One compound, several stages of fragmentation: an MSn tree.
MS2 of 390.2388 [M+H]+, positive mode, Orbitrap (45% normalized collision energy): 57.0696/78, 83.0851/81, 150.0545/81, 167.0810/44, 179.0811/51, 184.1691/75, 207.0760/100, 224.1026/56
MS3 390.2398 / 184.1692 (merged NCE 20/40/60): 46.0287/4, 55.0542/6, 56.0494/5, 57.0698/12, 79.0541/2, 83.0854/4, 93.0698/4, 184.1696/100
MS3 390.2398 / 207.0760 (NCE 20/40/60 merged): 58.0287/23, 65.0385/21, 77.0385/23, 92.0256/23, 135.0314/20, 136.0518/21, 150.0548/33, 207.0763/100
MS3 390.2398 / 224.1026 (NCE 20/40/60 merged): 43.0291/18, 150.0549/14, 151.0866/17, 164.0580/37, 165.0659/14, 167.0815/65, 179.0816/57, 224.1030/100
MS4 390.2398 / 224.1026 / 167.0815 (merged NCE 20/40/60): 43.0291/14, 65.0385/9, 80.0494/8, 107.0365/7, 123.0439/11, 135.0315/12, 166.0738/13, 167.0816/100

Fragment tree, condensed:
C21H32N3O4+, minus C10H10N2O3 gives C11H22NO+
C21H32N3O4+, minus C11H21NO gives C10H11N2O3+
C21H32N3O4+, minus C11H18O gives C10H14N3O3+, minus C2H3NO gives C8H11N2O2+
formula: C21H31N3O4
smiles: N(N=Cc1ccc(OCC(N)=O)c(OC)c1)C(=O)C1CCC(C(C)(C)C)CC1
